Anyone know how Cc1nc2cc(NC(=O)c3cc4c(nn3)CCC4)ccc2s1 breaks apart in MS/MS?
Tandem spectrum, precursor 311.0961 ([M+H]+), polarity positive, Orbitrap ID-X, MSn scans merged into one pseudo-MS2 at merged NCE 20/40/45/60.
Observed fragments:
# m/z (Th);INTENSITY
51.0229;0.08
53.0386;0.02
67.0542;0.02
78.0337;0.10
94.0650;0.02
106.0286;0.40
121.0758;0.47
122.0058;0.12
148.0214;0.02
150.0007;0.43
163.0324;0.04
191.0273;1.00
293.0856;0.08
311.0967;0.56
